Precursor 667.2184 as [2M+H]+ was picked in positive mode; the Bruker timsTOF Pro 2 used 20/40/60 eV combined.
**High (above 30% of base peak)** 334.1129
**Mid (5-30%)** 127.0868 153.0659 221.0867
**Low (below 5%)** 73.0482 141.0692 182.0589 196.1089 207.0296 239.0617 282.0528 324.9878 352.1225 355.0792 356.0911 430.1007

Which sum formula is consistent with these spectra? C12H14F3N5O3. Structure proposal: CC(C)c1cc(NC(=O)NC(C)c2nc(C(F)(F)F)no2)no1. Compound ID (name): 3-[5-(propan-2-yl)-1,2-oxazol-3-yl]-1-{1-[3-(trifluoromethyl)-1,2,4-oxadiazol-5-yl]ethyl}urea.
